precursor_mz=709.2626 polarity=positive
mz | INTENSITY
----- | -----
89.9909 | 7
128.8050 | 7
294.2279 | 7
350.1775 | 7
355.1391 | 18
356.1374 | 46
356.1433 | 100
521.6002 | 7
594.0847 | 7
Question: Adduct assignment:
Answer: [2M+H]+
Question: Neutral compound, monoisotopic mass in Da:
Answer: 354.1292
Question: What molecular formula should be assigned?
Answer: C19H16F2N4O
Question: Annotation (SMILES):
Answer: c1(F)ccc(CC(=O)Nc2cccc(-c3nc(C4CC4)n[nH]3)c2)c(F)c1
Question: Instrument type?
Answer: Bruker timsTOF Pro 2
Question: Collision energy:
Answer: 40 eV
